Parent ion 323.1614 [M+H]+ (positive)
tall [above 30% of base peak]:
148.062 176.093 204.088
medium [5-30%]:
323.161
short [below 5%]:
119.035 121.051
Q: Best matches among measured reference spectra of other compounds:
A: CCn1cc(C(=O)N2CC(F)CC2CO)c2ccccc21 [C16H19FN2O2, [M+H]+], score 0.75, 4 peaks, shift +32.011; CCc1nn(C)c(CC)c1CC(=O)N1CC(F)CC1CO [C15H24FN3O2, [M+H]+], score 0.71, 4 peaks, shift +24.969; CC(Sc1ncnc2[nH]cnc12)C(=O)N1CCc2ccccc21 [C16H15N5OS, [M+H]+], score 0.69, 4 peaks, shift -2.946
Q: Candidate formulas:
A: C9H19F5N6O (+0.2 ppm), C17H18N6O (-0.3 ppm), C14H27O6P (-1.2 ppm), C11H23ClF4N4 (-1.9 ppm), C16H31ClS2 (-4.5 ppm); 20 CHNOPSFCl formulas within 5 ppm
Q: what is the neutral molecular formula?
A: C17H18N6O
Q: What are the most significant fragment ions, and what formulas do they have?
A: 204.088 C9H10N5O+; 176.093 C8H10N5+; 148.062 C6H6N5+; 121.051 C5H5N4+
Q: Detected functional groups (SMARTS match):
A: amide; benzene ring; imidazole; pyrimidine
Q: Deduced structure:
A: CCn1cnc2c(NCC(=O)N3CCc4ccccc43)ncnc21
Q: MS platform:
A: Orbitrap ID-X
Q: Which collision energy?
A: stepped or merged NCE 15/20/60
